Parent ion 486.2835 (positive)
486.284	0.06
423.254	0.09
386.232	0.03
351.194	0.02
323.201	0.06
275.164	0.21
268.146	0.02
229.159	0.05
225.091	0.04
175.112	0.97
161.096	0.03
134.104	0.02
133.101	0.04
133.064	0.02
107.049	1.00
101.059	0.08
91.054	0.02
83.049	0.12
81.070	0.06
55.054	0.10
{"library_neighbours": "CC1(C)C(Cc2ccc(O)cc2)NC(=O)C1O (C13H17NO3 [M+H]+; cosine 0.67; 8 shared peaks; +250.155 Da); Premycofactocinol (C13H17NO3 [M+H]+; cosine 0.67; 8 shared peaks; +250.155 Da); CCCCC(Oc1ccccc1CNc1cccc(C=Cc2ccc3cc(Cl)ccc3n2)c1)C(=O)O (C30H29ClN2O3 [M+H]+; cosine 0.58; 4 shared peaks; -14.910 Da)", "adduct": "[M+NH4]+", "formula": "C28H36O6", "fragments": "423.254 C27H35O4+, 323.201 C22H27O2+, 275.164 C17H23O3+, 175.112 C12H15O+, 101.059 C5H9O2+, 83.049 C5H7O+, 81.070 C6H9+, 55.054 C4H7+", "smiles": "CCC(C)(Oc1ccc(C2(c3ccc(OC(C)(CC)C(=O)O)cc3)CCCCC2)cc1)C(=O)O", "name": "clinofibrate", "instrument": "Orbitrap ID-X", "collision_energy": "stepped or merged NCE 20/30/60"}
